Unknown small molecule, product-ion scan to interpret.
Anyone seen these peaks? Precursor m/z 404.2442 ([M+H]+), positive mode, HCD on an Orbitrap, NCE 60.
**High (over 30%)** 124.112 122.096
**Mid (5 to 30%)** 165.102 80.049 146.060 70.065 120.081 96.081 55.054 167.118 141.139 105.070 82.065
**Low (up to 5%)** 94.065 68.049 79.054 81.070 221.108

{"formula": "C24H29N5O", "groups": "tertiary amine; urea; benzene ring; piperidine; pyrrolidine; imidazole", "smiles": "O=C(NCc1cccc(Cn2cnc3ccccc32)c1)NC1CCN2CCCC2C1"}
